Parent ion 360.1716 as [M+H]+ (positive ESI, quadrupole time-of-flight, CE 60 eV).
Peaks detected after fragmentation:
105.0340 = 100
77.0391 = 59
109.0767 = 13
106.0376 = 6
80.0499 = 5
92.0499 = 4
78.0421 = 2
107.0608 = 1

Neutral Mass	359.1634
Formula	C22H21N3O2
Rdbe	14
Groups	amide, benzene ring, pyridine
Smiles	O=C(NC(Cc1ccccc1)C(=O)NCc1cccnc1)c1ccccc1
Name	3-phenyl-2-(phenylformamido)-N-[(pyridin-3-yl)methyl]propanamide
